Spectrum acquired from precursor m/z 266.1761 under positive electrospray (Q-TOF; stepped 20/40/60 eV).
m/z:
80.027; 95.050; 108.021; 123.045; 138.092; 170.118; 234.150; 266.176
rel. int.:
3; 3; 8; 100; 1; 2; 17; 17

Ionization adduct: [M+H]+
exact_mass_neutral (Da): 265.1678
State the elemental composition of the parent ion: C15H24NO3+
Which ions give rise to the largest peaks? 234.150 C14H20NO2+; 123.045 C7H7O2+; 108.021 C6H4O2+
State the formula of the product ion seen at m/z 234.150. C14H20NO2+
Can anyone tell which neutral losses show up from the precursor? CH4O (methanol) to 234.150
Elemental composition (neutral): C15H23NO3
Calc. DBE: 5
Functional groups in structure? amide, methoxy, furan
Output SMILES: CCc1occc1C(=O)N1CCCCC(COC)C1
